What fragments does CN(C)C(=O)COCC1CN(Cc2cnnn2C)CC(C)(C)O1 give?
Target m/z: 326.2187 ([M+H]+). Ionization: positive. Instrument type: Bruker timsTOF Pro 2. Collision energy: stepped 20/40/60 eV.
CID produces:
**STRONG, above 30% of base peak** 140.108 243.171 298.213 326.219
**MEDIUM, 5-30%** 86.061 98.097 195.150 230.163
Collision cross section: 174.0
